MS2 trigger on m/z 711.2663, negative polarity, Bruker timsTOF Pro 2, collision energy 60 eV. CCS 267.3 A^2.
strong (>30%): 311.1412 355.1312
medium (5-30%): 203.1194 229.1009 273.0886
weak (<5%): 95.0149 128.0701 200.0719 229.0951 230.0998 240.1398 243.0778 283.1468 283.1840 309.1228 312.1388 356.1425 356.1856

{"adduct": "[2M-H]-", "formula": "C19H20N2O5", "fragments": "355.1312 C19H19N2O5-; 311.1412 C18H19N2O3-; 273.0886 C14H13N2O4-; 203.1194 C12H15N2O-; 128.0701 C6H10NO2-", "smiles": "Cc1ccc(C(=O)Nc2ccc(C(=O)N3CCC(C(=O)O)CC3)cc2)o1"}
